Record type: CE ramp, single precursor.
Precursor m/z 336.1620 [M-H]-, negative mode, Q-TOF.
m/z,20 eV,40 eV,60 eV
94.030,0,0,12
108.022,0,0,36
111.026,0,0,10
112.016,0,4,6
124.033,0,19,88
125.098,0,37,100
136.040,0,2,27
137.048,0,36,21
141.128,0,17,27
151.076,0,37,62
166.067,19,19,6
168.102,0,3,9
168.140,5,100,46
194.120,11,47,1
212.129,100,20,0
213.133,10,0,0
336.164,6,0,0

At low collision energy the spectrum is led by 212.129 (C11H18NO3-); at high energy, 125.098 (C8H13O-) takes over.
{"fragments": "212.129 C11H18NO3-, 168.140 C10H18NO-, 166.067 C9H9FNO-, 151.076 C9H11O2-, 137.048 C7H7NO2-, 136.040 C7H6NO2-, 125.098 C8H13O-, 124.033 C7H5FO-", "formula": "C18H24FNO4", "smiles": "CC(C)CC(C)(CC(=O)O)C(=O)N1CCOc2cc(F)ccc2C1"}
